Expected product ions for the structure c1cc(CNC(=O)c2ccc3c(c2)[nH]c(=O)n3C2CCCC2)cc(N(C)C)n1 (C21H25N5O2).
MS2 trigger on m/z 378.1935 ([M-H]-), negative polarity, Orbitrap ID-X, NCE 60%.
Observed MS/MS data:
1) 310.1302 ... 395
2) 294.0989 ... 118
3) 175.0380 ... 23
4) 173.1074 ... 80
5) 133.0398 ... 1000
6) 132.0320 ... 198
7) 41.9979 ... 24
